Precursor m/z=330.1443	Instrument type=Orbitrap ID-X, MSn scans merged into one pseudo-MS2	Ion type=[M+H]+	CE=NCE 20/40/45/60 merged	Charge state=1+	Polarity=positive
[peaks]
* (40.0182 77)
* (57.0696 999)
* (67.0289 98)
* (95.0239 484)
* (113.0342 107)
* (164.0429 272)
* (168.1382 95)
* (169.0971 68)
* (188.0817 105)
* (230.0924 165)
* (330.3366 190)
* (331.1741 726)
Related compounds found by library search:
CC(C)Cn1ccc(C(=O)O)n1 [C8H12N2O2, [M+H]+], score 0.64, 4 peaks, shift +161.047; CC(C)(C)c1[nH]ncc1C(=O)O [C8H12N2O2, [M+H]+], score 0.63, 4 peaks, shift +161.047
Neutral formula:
C17H19N3O4
Anyone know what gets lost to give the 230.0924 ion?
C5H8O2
Is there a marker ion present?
57.0696 = butyl cation
Does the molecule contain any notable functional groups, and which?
amide; ketone; benzene ring; pyrazole
Structural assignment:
CC(=O)c1ccc(NC(=O)c2ccn(C(=O)OCC(C)C)n2)cc1
